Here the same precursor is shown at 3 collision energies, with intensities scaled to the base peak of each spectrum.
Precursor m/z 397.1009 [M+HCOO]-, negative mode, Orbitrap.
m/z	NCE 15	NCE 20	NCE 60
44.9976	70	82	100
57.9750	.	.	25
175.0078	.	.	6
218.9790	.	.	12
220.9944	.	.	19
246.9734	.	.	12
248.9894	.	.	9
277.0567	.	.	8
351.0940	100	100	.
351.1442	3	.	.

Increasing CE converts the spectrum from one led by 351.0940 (C15H19N4O2S2-) to one led by 44.9976 (CHO2-).
Anyone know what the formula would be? C15H20N4O2S2. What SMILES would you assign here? CCCCN1CNc2c(C(=O)OCC)sc3nc(SC)nc1c23.
